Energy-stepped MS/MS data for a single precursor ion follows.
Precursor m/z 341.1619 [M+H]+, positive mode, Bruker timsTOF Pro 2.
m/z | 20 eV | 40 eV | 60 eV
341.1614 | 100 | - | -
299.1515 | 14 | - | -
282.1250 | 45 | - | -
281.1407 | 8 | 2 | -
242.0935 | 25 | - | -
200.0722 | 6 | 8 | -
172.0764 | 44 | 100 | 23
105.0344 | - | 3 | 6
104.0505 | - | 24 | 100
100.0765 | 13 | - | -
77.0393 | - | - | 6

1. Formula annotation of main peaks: 299.1515 C16H19N4O2+, 282.1250 C16H16N3O2+, 242.0935 C13H12N3O2+, 172.0764 C11H10NO+, 100.0765 C5H10NO+
2. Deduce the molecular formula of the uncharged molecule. C18H20N4O3
3. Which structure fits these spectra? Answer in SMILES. CC(=O)NC(C)(C)c1noc(Cc2nc(-c3ccccc3)oc2C)n1
